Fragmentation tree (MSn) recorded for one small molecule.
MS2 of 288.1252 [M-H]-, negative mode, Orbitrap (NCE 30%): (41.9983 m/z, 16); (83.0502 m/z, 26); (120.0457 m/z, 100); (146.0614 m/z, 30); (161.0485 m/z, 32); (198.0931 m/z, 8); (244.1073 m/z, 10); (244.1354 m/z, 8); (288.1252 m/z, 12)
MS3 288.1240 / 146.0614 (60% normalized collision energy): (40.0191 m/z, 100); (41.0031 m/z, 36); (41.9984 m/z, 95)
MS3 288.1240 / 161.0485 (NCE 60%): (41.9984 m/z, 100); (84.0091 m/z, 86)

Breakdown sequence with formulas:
C16H18NO4-, minus C7H10O3 gives C9H8NO-
C16H18NO4-, minus C7H11O2 gives C9H7NO2-
Question: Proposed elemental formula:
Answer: C16H19NO4
Question: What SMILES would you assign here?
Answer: CCOC1CC2(C1)CC2NC(=O)c1cccc(C(=O)O)c1
